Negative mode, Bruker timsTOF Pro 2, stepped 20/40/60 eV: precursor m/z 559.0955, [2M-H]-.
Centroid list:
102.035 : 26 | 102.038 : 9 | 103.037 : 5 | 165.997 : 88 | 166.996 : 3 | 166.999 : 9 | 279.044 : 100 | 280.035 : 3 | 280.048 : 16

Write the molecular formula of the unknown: C12H12N2O4S. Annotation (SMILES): N#Cc1cccc(S(=O)(=O)N2CCCC2C(=O)O)c1. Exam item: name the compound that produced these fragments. 1-(3-cyanobenzenesulfonyl)pyrrolidine-2-carboxylic acid.
